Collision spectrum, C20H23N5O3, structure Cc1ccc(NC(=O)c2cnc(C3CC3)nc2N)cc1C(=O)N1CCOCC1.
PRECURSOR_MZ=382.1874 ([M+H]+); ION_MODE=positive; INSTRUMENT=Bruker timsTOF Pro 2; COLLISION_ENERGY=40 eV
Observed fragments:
mz_values = [364.1778, 297.1351, 295.1198, 267.1248, 240.1140, 228.0777, 211.0510, 162.0669, 134.0719, 134.0607, 133.0641, 117.0452, 107.0611, 95.0246, 83.0614]
intensity_values = [3, 5, 32, 9, 3, 14, 4, 100, 63, 10, 3, 2, 5, 6, 3]
label = ["C20H22N5O2+", "C16H17N4O2+", "C16H15N4O2+", "C15H15N4O+", "", "", "C12H7N2O2+", "C8H8N3O+", "C7H8N3+", "C8H8NO+", "", "C7H5N2+", "", "", ""]
CCS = 190.0
